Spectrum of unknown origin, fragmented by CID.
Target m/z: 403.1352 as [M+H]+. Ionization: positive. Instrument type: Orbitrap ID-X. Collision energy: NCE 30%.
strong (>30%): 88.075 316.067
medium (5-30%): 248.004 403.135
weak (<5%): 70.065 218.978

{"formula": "C17H26N2O5S2", "groups": "sulfone, tertiary amine, sulfonamide, benzene ring, piperidine, morpholine", "smiles": "CC1(N2CCOCC2)CCN(S(=O)(=O)c2cccc(S(C)(=O)=O)c2)CC1"}
